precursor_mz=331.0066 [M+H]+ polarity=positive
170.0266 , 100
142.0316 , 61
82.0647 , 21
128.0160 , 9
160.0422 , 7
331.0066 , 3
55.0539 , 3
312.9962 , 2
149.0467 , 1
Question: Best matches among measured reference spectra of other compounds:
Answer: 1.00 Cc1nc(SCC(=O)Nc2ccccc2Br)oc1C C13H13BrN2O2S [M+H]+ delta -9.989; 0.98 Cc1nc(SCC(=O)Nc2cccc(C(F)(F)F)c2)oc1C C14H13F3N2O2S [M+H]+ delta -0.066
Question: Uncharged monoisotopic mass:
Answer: 329.9997
Question: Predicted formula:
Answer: C13H12Cl2N2O2S
Question: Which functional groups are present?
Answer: amide; thioether; benzene ring; aryl chloride
Question: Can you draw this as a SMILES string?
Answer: Cc1nc(SCC(=O)Nc2ccc(Cl)cc2Cl)oc1C
Question: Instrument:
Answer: Orbitrap ID-X
Question: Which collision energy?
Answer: NCE 30
